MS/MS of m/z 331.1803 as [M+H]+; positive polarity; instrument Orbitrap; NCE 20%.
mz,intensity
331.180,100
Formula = C22H22N2O
